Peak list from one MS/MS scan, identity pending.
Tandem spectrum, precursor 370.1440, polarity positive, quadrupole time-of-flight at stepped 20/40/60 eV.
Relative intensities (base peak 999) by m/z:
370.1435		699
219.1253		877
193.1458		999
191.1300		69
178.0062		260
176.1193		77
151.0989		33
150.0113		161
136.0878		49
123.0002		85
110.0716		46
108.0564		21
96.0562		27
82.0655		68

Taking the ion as [M+H]+, the neutral mass is 370.1440 - 1.0073 = 369.1367 Da.
Formula: C19H20ClN5O, +2.9 ppm, RDBE 12 (one of 84 candidates at 10 ppm).
Taking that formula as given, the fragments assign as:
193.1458 C10H17N4+, loss of C9H4ClNO
191.1300 C10H15N4+, loss of C9H6ClNO
178.0062 C9H5ClNO+, loss of C10H16N4
150.0113 C8H5ClN+, loss of C11H16N4O
136.0878 C7H10N3+, loss of C12H11ClN2O
110.0716 C5H8N3+, loss of C14H13ClN2O
82.0655 C5H8N+, loss of C14H13ClN4O
Proposed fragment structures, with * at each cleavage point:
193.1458 *N1CCC(c2nncn2C2CC2)CC1
191.1300 *N1CCC(c2nncn2C2CC2)CC1
178.0062 *C(=O)c1[nH]c2ccccc2c1Cl
150.0113 *c1[nH]c2ccccc2c1Cl
With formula C19H20ClN5O, the structure that explains the spectrum is c1(Cl)c(C(=O)N2CCC(c3nncn3C3CC3)CC2)[nH]c2ccccc12.
